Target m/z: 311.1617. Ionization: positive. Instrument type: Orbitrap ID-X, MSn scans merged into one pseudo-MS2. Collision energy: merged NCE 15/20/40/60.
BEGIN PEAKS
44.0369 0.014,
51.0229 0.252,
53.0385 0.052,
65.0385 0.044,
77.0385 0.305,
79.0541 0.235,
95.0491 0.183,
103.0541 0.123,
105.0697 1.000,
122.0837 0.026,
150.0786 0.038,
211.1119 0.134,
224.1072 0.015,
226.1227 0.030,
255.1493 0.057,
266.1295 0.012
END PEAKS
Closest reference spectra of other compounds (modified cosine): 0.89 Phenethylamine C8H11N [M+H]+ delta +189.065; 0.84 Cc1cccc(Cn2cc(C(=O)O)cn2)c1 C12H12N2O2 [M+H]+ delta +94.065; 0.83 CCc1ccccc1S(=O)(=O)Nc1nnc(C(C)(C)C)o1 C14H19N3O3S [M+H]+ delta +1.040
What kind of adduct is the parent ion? [M+H]+
Calculate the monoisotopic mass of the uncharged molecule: 310.1542
What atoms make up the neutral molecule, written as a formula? C16H18N6O
Assign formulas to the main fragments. 105.0697 C8H9+; 79.0541 C6H7+; 77.0385 C6H5+
Identify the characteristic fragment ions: 77.0385 = phenyl
Compound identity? N~1~-{4-[(3-methylbenzyl)oxy]benzyl}-1H-tetrazole-1,5-diamine
Compound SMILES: Cc1cccc(COc2ccc(CNn3nnnc3N)cc2)c1
